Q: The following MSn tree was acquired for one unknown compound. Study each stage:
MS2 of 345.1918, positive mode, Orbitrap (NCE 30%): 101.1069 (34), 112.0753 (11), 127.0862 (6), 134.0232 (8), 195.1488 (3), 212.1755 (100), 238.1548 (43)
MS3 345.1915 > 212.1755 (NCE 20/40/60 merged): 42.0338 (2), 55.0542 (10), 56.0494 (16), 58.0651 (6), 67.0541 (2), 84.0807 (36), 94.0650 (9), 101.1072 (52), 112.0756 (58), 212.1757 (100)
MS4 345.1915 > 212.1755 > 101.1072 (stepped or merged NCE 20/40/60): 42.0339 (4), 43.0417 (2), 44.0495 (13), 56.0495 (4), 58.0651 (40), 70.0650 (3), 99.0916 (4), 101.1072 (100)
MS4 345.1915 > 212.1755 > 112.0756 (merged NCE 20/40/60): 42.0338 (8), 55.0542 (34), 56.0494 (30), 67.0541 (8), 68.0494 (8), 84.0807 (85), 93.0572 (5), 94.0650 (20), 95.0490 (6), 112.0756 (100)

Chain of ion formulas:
C18H25N4O3+ -(C7H3NO2)-> C11H22N3O+ -(C6H9NO)-> C5H13N2+
C18H25N4O3+ -(C7H3NO2)-> C11H22N3O+ -(C5H12N2)-> C6H10NO+
Question: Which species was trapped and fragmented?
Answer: [M+H]+
Question: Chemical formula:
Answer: C18H24N4O3
Question: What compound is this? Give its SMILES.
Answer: CN1CCN(C(=O)C2CCN(C(=O)c3cc4occc4[nH]3)CC2)CC1
